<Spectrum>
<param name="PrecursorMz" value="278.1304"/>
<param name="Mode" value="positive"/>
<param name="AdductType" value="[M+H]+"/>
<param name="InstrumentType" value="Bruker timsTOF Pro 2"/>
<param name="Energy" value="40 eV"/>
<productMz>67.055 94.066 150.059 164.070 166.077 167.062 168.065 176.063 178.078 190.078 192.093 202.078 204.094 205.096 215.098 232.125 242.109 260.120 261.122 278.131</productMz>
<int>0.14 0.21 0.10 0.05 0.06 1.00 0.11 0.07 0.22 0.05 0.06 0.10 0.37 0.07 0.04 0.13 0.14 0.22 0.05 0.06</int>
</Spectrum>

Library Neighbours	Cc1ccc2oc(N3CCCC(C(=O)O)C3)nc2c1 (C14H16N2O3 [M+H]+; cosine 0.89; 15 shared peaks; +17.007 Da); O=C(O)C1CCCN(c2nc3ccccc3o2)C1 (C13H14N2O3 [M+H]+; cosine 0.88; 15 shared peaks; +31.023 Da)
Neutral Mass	277.1227
Candidate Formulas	C6H18ClF2N7O (+0.7 ppm), C7H16FN9S (-0.8 ppm), C16H20ClNO (-0.8 ppm), C14H16FN3O2 (+1.7 ppm); 17 CHNOPSFCl formulas within 10 ppm
Formula	C14H16FN3O2
Rdbe	8
Groups	carboxylic acid, benzene ring, piperidine, imidazole, aryl fluoride
Smiles	Cn1c(N2CCCC(C(=O)O)C2)nc2c(F)cccc21
